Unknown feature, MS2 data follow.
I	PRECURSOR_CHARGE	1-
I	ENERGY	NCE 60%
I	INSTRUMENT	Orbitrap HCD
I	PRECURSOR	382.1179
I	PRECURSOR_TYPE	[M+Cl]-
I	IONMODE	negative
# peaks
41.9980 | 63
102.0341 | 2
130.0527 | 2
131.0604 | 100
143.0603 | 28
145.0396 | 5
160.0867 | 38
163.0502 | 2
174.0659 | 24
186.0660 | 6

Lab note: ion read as [M+Cl]-, so M = 382.1179 - 34.9694 = 347.1485 Da.
Mass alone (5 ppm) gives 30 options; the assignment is C18H17N7O, error -2.8 ppm, RDBE 14.
Assign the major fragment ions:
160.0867 C9H10N3-, loss of C9H7ClN4O
143.0603 C9H7N2-, loss of C9H10ClN5O
131.0604 C8H7N2-, loss of C10H10ClN5O
41.9980 CNO-, loss of C17H17ClN6; cyanate
The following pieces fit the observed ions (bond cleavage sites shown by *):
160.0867 *NCCc1nc2ccccc2[nH]1
143.0603 *CCc1nc2ccccc2[nH]1
131.0604 *Cc1nc2ccccc2[nH]1
Compound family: Benzenoids > Benzene and substituted derivatives > Phenylacetamides
Output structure n1ncn(C(C(=O)NCCc2nc3ccccc3[nH]2)c2ccccc2)n1, formula C18H17N7O.
